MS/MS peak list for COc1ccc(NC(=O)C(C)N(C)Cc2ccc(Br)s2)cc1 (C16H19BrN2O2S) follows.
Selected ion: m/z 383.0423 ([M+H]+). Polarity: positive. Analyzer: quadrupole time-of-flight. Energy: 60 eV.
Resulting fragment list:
68.979; 3 / 69.987; 7 / 94.995; 12 <C5H3S+> / 96.003; 100 <C5H4S+> / 136.076; 2 <C8H10NO+> / 174.922; 91 <C5H4BrS+>
CCS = 181.5
